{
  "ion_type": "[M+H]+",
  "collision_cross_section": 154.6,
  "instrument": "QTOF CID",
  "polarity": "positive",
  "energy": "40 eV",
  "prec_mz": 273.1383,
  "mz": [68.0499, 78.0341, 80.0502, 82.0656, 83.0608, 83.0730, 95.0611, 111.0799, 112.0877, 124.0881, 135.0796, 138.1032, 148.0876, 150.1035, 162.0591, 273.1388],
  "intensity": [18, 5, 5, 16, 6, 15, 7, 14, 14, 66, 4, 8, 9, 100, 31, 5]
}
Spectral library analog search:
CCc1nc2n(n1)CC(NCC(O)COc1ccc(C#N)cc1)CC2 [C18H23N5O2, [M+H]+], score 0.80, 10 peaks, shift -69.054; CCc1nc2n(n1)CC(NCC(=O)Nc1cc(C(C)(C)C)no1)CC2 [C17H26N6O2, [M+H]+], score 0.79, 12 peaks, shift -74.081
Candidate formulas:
C11H20N4O2S (+1.2 ppm), C6H21ClN8S (+4.3 ppm), C16H17FN2O (-5.4 ppm), C8H19ClF2N6 (-6.4 ppm), C13H18F2N2O2 (-9.6 ppm); 17 CHNOPSFCl formulas within 10 ppm
Give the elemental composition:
C11H20N4O2S
For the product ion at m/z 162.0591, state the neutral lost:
C5H9N3
Top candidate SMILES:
CCc1nc2n(n1)CC(NCCS(C)(=O)=O)CC2
Exam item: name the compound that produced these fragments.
2-ethyl-N-(2-methanesulfonylethyl)-5H,6H,7H,8H-[1,2,4]triazolo[1,5-a]pyridin-6-amine
